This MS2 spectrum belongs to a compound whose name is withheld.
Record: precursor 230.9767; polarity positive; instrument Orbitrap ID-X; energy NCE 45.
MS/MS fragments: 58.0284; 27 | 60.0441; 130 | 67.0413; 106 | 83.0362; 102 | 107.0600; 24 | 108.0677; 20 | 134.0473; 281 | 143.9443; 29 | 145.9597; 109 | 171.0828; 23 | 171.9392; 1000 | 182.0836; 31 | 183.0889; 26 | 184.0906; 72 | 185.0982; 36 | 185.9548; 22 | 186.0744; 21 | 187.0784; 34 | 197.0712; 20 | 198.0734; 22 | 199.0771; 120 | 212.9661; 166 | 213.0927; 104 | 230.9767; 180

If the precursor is [M+H]+, then M = 230.9767 - 1.0073 = 229.9694 Da.
The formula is C7H7BrN2O2 (+1.5 ppm, RDBE 5).
My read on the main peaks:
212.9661 C7H6BrN2O+, loss of water (H2O)
171.9392 C5H3BrNO+, loss of C2H5NO
145.9597 C4H5BrN+, loss of C3H3NO2
134.0473 C7H6N2O+, loss of BrH2O
60.0441 C2H6NO+, loss of C5H2BrNO
Structural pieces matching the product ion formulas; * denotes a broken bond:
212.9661 *C1CNC(=O)c2cc(Br)cn21
145.9597 *c1cc(Br)cn1*
134.0473 *c1cc2n(c1)C(*)CNC2=O
60.0441 *NCC(*)O
The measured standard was Mukanadin C (C7H7BrN2O2), SMILES O=C1NCC(O)n2cc(Br)cc21.
Identify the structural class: Carboxylic acids and derivatives
